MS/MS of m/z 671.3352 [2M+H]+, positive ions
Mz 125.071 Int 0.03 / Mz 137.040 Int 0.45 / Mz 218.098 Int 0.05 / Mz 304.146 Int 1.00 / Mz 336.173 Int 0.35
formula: C17H22FN3O3
precursor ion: C34H45F2N6O6+
smiles: COCCN1C(=O)NC2CN(C(=O)c3cc(C)ccc3F)CCC21
instrument: Bruker timsTOF Pro 2
collision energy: 60 eV
ccs: 250.4
